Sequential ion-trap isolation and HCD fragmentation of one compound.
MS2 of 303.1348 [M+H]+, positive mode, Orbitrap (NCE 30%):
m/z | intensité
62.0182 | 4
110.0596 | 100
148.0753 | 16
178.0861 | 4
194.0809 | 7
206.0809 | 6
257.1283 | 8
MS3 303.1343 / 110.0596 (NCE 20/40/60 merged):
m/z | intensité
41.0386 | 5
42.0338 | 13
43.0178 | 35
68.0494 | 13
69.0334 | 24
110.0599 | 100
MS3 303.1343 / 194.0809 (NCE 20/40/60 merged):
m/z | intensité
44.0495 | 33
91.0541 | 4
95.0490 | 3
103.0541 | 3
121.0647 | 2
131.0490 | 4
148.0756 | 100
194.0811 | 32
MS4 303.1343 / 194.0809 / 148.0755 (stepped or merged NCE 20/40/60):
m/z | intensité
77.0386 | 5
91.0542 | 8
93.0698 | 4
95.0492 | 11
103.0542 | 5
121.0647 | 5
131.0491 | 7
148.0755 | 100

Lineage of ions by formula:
C16H19N2O4+, minus C10H11NO3 gives C6H8NO+
C16H19N2O4+, minus C6H7NO gives C10H12NO3+, minus CH2O2 gives C9H10NO+
Composition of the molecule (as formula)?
C16H18N2O4
Assigned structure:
Cc1nc(CN2CCOc3ccccc3C2C(=O)O)oc1C
